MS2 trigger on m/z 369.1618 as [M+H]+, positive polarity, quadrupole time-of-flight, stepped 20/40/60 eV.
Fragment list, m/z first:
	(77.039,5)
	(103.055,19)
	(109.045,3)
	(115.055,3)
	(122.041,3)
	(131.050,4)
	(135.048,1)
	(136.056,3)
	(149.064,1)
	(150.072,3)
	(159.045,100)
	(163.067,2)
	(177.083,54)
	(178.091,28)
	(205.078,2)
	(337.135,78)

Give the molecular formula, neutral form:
C21H21FN2O3
What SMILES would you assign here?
COCc1c(C(=O)N2CCN(c3ccccc3F)CC2)oc2ccccc12
